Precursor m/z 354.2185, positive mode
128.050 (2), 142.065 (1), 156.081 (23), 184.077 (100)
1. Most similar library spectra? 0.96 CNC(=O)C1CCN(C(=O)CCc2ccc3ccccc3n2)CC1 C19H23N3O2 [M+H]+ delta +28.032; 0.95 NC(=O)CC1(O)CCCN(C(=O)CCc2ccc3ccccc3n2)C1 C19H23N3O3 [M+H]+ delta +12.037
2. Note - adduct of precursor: [M+H]+
3. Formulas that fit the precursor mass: C21H27N3O2 (+2.5 ppm), C16H28ClN7 (+5.0 ppm), C16H25F2N7 (-7.7 ppm); 30 CHNOPSFCl formulas within 10 ppm
4. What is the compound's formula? C21H27N3O2
5. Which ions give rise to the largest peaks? 184.077 C12H10NO+; 156.081 C11H10N+
6. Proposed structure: C(CC(=O)N1CCCC(C(=O)NC(C)C)C1)c1ccc2ccccc2n1
7. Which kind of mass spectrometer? Bruker timsTOF Pro 2
8. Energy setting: 40 eV
9. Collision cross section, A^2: 186.8
